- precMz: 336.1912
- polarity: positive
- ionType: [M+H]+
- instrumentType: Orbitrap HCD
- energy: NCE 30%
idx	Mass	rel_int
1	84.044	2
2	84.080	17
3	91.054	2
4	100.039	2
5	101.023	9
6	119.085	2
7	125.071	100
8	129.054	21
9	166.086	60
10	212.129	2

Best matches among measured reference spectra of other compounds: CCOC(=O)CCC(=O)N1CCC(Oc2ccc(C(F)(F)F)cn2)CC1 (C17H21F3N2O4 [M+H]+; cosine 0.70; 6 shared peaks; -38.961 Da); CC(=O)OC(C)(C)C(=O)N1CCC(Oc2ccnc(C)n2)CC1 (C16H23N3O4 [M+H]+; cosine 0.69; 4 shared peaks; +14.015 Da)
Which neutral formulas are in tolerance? C12H26ClN7O2 (+0.8 ppm), C17H25N3O4 (-1.7 ppm), C12H25F4N3O3 (+2.1 ppm), C16H28F2NO2P (+4.0 ppm); 12 CHNOPSFCl formulas within 5 ppm
Which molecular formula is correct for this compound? C17H25N3O4
Exercise: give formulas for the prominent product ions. 166.086 C9H12NO2+; 129.054 C6H9O3+; 125.071 C6H9N2O+; 101.023 C4H5O3+; 84.080 C5H10N+
Lost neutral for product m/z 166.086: C8H14N2O2
Resolved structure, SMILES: CCOC(=O)CCC(=O)N1CCC(Oc2cc(C)nc(C)n2)CC1
